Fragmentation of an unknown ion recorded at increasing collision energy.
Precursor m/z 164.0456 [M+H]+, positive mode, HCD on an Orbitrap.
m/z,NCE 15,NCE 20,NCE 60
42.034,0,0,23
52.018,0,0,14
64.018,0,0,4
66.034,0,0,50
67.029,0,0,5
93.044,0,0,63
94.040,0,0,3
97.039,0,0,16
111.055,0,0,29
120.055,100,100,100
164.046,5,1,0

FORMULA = C7H5N3O2
SMILES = O=C(O)c1nccn2ccnc12
